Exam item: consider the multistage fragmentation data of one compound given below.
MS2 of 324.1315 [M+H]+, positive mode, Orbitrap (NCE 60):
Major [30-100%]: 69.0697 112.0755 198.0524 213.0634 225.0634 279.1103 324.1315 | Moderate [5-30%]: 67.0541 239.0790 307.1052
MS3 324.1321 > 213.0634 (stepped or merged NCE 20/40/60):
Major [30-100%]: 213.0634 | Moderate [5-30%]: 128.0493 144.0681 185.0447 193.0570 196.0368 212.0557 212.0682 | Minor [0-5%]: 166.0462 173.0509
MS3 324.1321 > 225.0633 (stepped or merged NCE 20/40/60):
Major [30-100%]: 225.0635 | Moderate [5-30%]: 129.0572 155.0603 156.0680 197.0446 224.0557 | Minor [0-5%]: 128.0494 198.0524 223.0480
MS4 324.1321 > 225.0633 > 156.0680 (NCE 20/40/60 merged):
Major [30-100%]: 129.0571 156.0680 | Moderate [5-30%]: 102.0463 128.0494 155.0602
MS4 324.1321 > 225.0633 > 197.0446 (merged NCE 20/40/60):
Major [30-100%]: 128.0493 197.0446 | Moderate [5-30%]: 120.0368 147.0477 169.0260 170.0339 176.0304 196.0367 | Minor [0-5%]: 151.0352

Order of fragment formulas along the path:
C16H17F3N3O+ -(C6H9NO)-> C10H8F3N2+
C16H17F3N3O+ -(C5H9NO)-> C11H8F3N2+ -(CF3)-> C10H8N2+
C16H17F3N3O+ -(C5H9NO)-> C11H8F3N2+ -(CH2N)-> C10H6F3N+
Q: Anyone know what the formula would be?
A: C16H16F3N3O
Q: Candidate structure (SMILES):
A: N1(c2ccnc3cc(C(F)(F)F)ccc23)CCC(C(N)=O)CC1
